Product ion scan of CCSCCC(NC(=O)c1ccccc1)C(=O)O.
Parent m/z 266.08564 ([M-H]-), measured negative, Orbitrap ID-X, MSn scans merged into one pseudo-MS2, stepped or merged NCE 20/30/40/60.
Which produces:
61.01101=100% C2H5S-|119.04975=11% C8H7O-|133.06529=7% C9H9O-|146.06048=30% C9H8NO-|160.07592=31% C10H10NO-|204.06513=33% C11H10NO3-|222.09421=11% C12H16NOS-|266.08363=39% C13H16NO3S-
